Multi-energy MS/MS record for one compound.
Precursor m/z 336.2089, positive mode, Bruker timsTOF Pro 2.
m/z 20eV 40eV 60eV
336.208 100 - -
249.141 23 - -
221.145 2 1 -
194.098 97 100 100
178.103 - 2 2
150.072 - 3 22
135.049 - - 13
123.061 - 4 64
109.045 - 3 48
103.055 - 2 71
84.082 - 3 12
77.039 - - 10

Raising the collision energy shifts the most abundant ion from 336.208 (C18H27FN3O2+) to 194.098 (C11H13FNO+).
Adduct: [M+H]+
Formula: C18H26FN3O2
Smiles: C(=O)(C(c1ccccc1F)N1CCOCC1)N1CCCC(NC)C1
Name: 2-(2-fluorophenyl)-1-[3-(methylamino)piperidin-1-yl]-2-(morpholin-4-yl)ethan-1-one
